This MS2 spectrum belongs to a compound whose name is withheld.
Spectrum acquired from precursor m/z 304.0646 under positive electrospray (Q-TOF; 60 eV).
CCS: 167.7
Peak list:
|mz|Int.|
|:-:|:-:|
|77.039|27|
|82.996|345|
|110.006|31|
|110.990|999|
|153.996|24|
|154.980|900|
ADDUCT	[M+H]+
FORMULA	C15H13NO4S
GROUPS	carboxylic acid; amide; benzene ring; thiophene
SMILES	O=C(O)c1ccc(C(=O)N2CCOc3ccccc3C2)s1
